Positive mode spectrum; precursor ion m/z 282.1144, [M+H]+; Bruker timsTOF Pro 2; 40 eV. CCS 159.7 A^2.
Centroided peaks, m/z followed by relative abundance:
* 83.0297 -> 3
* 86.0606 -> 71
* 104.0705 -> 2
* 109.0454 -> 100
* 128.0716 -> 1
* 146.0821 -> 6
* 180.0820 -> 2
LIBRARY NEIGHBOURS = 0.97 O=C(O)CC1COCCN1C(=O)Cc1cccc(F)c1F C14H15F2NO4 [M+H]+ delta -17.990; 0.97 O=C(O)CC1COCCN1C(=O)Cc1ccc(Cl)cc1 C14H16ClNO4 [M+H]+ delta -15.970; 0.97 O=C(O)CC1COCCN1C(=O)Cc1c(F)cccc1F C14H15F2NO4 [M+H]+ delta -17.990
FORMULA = C14H16FNO4
FRAGMENTS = 146.0821 C6H12NO3+, 109.0454 C7H6F+, 86.0606 C4H8NO+
SMILES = c1(F)cccc(CC(=O)N2CCOCC2CC(=O)O)c1
NAME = 2-{4-[2-(3-fluorophenyl)acetyl]morpholin-3-yl}acetic acid
